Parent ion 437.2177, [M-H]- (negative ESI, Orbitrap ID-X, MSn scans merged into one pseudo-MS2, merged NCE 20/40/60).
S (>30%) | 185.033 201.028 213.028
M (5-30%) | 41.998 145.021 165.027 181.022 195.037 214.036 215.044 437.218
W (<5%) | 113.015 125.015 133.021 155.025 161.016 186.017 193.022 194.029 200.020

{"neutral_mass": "438.2243", "formula": "C22H29F3N4O2", "fragments": "213.028 C9H4F3N2O-, 201.028 C8H4F3N2O-, 185.033 C8H4F3N2-", "diagnostic_ions": "41.998 = cyanate", "rdbe": "9", "smiles": "CC(C(=O)N1CC(=O)Nc2cc(C(F)(F)F)ccc21)N1CCCC2(CCN(C)CC2)C1"}
